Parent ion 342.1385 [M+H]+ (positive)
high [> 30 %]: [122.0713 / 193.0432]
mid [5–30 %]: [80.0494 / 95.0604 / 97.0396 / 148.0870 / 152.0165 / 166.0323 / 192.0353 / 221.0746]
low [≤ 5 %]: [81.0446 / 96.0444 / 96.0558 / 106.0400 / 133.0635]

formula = C17H19N5OS
smiles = CCOc1ccc2nc(N3CCN(c4ncccn4)CC3)sc2c1
instrument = Orbitrap ID-X
collision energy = NCE 60
